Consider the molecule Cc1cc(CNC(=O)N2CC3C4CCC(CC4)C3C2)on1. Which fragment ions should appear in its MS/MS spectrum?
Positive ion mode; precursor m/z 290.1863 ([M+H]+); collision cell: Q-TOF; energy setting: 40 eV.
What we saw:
79.0553 18 C6H7+
91.0550 13 C7H7+
93.0709 49 C7H9+
96.0455 14 C5H6NO+
107.0863 35 C8H11+
109.1022 11 C8H13+
121.1020 26 C9H13+
133.1019 13 C10H13+
135.1176 61 C10H15+
150.1283 24 C10H16N+
152.1445 57 C10H18N+
178.1235 100 C11H16NO+
Collision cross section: 172.4
